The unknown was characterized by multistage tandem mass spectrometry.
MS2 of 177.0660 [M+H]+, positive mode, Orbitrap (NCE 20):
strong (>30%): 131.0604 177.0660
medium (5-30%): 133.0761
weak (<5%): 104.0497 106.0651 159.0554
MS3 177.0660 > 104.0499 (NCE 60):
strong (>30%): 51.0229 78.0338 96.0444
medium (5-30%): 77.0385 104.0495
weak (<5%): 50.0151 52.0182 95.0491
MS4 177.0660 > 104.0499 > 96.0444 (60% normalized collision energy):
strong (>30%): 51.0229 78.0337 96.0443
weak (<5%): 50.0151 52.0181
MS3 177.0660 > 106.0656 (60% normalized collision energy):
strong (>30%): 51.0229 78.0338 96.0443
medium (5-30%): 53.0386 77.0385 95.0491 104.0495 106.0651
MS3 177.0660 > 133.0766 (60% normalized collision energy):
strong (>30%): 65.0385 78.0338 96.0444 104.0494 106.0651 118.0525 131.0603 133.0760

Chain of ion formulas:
C9H9N2O2+ -(CO2)-> C8H9N2+
FORMULA: C9H8N2O2
SMILES: c12ccccn1ncc2CC(=O)O
